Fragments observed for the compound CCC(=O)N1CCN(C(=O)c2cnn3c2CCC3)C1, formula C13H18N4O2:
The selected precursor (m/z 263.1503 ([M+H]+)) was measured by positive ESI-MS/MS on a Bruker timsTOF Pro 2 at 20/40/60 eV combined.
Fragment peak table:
dominant [30-100%]: m/z 135.0565 [C7H7N2O+]
intermediate [5-30%]: m/z 80.0506 [C5H6N+] 111.0926 [C6H11N2+] 263.1511 [C13H19N4O2+]
minor [0-5%]: m/z 107.0615 [C6H7N2+]
Collision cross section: 164.1
